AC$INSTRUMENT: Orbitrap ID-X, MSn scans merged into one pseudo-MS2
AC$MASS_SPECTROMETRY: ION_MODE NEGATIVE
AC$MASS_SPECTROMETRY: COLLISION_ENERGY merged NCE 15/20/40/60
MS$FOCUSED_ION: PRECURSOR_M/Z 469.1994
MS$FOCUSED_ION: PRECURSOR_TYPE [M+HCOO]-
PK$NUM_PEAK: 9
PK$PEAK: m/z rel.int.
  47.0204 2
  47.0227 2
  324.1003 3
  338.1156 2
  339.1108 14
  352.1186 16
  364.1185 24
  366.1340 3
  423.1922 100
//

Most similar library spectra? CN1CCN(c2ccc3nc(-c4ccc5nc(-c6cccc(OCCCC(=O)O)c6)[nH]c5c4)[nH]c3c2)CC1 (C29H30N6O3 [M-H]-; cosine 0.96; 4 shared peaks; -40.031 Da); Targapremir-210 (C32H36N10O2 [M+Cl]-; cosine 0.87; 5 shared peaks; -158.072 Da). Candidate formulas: C25H24N6O (+0.1 ppm), C17H33F4O5P (+2.4 ppm), C16H30ClF5N4O (-3.9 ppm); 66 CHNOPSFCl formulas within 5 ppm. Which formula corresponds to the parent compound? C25H24N6O. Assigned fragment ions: 423.1922 C25H23N6O-. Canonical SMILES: c1c(-c2nc3ccc(N4CCN(C)CC4)cc3[nH]2)ccc2nc(-c3cccc(O)c3)[nH]c12. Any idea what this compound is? meta-Hoechst.
